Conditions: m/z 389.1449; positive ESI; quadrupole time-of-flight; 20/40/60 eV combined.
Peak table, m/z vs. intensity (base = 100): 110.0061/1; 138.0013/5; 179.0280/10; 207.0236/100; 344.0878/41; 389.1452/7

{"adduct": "[M+H]+", "formula": "C19H21FN4O2S", "smiles": "Cc1c(C(=O)NCC(c2cccc(F)c2)N(C)C)sc2ncn(C)c(=O)c12"}
